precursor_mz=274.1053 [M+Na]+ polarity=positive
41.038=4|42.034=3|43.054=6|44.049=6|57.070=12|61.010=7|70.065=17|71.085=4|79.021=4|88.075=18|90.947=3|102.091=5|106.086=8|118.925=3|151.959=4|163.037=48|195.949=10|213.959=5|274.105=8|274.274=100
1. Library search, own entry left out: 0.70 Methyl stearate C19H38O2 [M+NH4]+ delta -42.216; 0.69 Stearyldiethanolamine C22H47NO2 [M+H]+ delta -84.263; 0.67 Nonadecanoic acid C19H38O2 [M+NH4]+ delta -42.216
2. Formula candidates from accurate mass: C13H17NO4 (+1.3 ppm), C11H19F2NOS (+2.1 ppm), C10H18FNO5 (-3.3 ppm), C14H13N5 (-4.0 ppm), C8H18ClN5O2 (+4.7 ppm)
3. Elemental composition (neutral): C13H17NO4
4. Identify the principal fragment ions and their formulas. 163.037 C7H8NaO3+; 102.091 C5H12NO+; 88.075 C4H10NO+; 70.065 C4H8N+; 57.070 C4H9+; 44.049 C2H6N+; 43.054 C3H7+; 41.038 C3H5+
5. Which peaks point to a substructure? 57.070 = butyl cation
6. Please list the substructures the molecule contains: carboxylic acid; amide; piperidine; furan
7. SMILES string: o1c(C)cc(C)c1C(=O)N1CCCCC1C(=O)O
8. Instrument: Orbitrap ID-X
9. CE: merged NCE 20/45/60
